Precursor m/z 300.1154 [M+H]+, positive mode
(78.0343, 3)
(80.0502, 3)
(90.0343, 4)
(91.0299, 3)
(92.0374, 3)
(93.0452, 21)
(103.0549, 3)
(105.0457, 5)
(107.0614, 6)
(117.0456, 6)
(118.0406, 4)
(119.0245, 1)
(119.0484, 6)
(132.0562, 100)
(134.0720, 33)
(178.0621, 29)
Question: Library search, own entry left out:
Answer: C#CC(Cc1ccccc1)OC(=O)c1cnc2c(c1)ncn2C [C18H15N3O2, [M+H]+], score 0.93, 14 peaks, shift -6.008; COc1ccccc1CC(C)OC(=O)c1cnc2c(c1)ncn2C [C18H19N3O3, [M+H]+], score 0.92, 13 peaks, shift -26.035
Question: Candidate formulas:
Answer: C16H14FN3O2 (+3.7 ppm), C13H18ClF4N (+5.8 ppm), C13H15F6N (-9.2 ppm); 34 CHNOPSFCl formulas within 10 ppm
Question: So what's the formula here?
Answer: C16H14FN3O2
Question: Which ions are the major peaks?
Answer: 178.0621 C8H8N3O2+, 119.0484 C8H7O+
Question: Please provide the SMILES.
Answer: c1(C(C)OC(=O)c2cnc3c(c2)ncn3C)ccccc1F
Question: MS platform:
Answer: Bruker timsTOF Pro 2
Question: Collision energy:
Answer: 60 eV
Question: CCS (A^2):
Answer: 175.5
